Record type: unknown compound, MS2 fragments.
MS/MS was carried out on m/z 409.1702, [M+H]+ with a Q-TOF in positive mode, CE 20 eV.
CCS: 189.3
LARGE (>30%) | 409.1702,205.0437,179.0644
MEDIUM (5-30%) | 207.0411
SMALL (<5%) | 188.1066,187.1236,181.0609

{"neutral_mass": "408.1620", "precursor_ion": "C22H25N4O2S+", "formula": "C22H24N4O2S", "groups": "amide, benzene ring, piperidine, thiazole", "smiles": "Cc1nc(-c2cc(C(=O)NC3CCN(C(=O)c4ccccc4)CC3)n(C)c2)cs1"}
